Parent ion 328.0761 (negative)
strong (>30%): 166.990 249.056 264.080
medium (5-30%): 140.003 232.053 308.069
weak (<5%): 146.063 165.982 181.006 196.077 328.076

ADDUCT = [M-H]-
CANDIDATE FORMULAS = C15H17ClFNO4 (+1.1 ppm), C14H20NO4PS (-5.1 ppm), C15H18Cl2FN3 (-8.5 ppm); 70 CHNOPSFCl formulas within 10 ppm
FORMULA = C15H17ClFNO4
FRAGMENTS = 264.080 C14H15ClNO2-; 249.056 C13H10FO4-; 166.990 C8H4ClO2-
SMILES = COc1ccc(Cl)cc1CC(=O)N1CCC(CF)(C(=O)O)C1
INSTRUMENT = Bruker timsTOF Pro 2
COLLISION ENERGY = 20/40/60 eV combined
CCS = 173.6
